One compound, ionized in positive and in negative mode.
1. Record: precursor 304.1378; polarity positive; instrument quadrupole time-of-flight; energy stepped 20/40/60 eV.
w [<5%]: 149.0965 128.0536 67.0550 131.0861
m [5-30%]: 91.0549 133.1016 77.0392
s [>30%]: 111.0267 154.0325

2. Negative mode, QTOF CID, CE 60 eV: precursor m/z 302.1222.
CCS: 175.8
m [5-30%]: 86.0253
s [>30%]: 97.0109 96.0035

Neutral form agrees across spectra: 303.1305 from 304.1378 as [M+H]+, 303.1295 from 302.1222 as [M-H]-.
Which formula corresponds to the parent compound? C17H21NO2S. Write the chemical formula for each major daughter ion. from the [M+H]+ precursor, 154.0325 C7H8NOS+; 133.1016 C10H13+; 111.0267 C6H7S+; 91.0549 C7H7+; 77.0392 C6H5+. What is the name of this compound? 2-hydroxy-2-methyl-3-phenyl-N-[2-(thiophen-2-yl)ethyl]butanamide. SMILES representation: CC(c1ccccc1)C(C)(O)C(=O)NCCc1cccs1.
